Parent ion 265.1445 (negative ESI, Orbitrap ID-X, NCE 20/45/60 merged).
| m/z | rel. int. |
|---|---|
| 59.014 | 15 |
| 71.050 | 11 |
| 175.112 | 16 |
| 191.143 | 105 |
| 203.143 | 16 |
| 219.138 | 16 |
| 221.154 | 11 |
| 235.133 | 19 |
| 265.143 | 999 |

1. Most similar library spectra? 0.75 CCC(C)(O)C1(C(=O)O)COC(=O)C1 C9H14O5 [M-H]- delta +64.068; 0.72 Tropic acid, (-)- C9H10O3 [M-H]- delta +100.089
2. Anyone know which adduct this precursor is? [M-H]-
3. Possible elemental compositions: C15H22O4 (-0.1 ppm), C8H22N6O2S (-2.7 ppm), C10H23ClN4O2 (+3.1 ppm); 7 CHNOPSFCl formulas within 5 ppm
4. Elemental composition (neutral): C15H22O4
5. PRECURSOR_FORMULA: C15H21O4-
6. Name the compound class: Diterpenoids
7. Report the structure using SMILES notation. CC1C(=O)CC2C3CCC(C(=O)O)C12CC3(C)CO
